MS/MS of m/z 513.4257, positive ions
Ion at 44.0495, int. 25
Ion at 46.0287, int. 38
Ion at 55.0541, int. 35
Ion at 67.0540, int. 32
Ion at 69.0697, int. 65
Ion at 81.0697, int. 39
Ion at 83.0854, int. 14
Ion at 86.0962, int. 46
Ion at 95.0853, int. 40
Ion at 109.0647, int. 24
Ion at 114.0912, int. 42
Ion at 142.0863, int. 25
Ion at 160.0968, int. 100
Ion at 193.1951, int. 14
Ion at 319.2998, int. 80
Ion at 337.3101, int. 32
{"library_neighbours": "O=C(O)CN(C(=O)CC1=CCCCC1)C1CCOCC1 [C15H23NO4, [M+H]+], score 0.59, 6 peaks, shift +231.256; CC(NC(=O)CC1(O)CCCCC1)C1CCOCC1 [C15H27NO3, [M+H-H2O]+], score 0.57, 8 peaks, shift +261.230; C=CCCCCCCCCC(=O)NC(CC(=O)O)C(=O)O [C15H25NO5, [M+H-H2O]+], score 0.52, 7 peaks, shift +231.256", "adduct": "[M+NH4]+", "formula": "C29H53NO5", "fragments": "319.2998 C22H39O+, 160.0968 C7H14NO3+, 114.0912 C6H12NO+, 86.0962 C5H12N+, 69.0697 C5H9+", "class": "Amino acids, peptides, and analogues", "smiles": "CCCCCCCCCCCC(CC1OC(=O)C1CCCCCC)OC(=O)C(CC(C)C)NC=O", "name": "orlistat", "instrument": "Orbitrap ID-X, MSn scans merged into one pseudo-MS2", "collision_energy": "NCE 15/20/40/60 merged"}
